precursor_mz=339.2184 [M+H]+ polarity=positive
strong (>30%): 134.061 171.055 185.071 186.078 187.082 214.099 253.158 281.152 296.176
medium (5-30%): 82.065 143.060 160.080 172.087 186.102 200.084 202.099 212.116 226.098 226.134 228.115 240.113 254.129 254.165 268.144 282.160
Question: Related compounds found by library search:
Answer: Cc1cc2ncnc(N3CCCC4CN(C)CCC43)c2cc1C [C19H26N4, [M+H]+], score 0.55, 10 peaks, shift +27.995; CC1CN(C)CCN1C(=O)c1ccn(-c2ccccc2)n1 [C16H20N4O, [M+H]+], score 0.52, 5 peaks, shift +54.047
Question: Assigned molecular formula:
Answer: C20H26N4O
Question: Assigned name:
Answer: 2-(4-methoxyphenyl)-4-[4-(pyrrolidin-3-yl)piperidin-1-yl]pyrimidine
Question: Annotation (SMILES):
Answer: COc1ccc(-c2nccc(N3CCC(C4CCNC4)CC3)n2)cc1
Question: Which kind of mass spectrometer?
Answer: Bruker timsTOF Pro 2
Question: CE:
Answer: 60 eV
Question: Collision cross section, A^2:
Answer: 190.6
